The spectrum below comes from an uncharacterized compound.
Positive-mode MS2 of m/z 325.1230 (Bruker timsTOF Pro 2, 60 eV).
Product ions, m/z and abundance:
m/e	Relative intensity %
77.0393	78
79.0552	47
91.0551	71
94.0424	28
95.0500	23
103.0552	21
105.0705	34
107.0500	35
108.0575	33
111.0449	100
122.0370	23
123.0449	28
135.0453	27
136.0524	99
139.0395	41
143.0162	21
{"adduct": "[M+H]+", "formula": "C15H20N2O4S", "smiles": "CCOc1cc(S(=O)(=O)n2ccc(C)n2)c(OCC)cc1C"}
